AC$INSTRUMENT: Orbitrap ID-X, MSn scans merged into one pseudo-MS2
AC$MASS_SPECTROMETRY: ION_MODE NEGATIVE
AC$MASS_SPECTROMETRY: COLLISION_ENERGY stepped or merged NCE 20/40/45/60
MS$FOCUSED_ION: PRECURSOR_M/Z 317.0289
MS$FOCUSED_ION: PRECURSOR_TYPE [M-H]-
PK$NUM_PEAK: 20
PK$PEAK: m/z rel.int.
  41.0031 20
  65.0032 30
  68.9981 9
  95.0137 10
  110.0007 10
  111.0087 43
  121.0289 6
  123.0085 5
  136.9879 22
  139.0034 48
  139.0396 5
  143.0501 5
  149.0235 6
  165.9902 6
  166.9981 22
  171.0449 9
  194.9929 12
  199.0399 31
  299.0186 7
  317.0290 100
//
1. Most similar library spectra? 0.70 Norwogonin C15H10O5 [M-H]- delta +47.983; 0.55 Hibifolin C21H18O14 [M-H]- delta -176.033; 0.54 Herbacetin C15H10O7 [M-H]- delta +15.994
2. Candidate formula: C15H10O8
3. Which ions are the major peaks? 299.0186 C15H7O7-, 149.0235 C8H5O3-
4. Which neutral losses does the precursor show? H2O (water) to 299.0186
5. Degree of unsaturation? 11
6. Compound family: Phenylpropanoids and polyketides / Flavonoids
7. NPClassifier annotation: Shikimates and Phenylpropanoids > Flavonoids > Flavonols
8. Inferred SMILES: c1(O)cc(O)c(O)c2oc(-c3ccc(O)c(O)c3)c(O)c(=O)c12
9. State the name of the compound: Gossypetin
10. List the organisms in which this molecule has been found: Haldina cordifolia, Rhodiola rosea, Millettia zechiana, Lotus corniculatus and 1 more
